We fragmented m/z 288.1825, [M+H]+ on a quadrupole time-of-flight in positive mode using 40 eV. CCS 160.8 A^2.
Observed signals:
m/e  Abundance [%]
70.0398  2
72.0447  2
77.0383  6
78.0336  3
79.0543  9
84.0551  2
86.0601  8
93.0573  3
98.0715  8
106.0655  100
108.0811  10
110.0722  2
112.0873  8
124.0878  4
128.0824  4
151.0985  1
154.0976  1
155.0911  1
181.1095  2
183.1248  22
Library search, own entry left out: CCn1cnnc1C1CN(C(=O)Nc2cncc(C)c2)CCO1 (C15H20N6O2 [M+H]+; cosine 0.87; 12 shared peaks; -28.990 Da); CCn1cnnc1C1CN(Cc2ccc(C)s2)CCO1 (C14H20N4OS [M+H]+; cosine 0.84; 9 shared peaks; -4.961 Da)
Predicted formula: C15H21N5O
Q: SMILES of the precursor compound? c1(C2CN(Cc3cccnc3C)CCO2)nncn1CC
